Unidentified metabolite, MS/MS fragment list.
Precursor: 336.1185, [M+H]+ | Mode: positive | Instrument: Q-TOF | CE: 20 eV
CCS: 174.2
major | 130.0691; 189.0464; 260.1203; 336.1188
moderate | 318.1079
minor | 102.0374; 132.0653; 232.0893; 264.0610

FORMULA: C16H18FN3O2S
SMILES: CC1(C)CN(C(=O)c2ccn(-c3ccc(F)cc3)n2)CCS1=O
NAME: 4-[1-(4-fluorophenyl)-1H-pyrazole-3-carbonyl]-2,2-dimethyl-1lambda4-thiomorpholin-1-one
